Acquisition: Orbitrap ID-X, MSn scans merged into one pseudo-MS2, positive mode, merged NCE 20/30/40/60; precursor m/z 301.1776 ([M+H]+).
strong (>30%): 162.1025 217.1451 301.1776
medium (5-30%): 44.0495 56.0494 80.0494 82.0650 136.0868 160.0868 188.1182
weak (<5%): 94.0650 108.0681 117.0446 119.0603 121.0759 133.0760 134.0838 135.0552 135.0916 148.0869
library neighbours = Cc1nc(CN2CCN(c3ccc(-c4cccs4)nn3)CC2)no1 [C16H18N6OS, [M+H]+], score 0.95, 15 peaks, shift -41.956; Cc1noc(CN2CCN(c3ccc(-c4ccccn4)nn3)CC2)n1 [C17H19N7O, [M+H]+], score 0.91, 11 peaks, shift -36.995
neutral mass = 300.1699
formula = C15H20N6O
smiles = Cc1nc(CN2CCN(c3ccc(C4CC4)nn3)CC2)no1
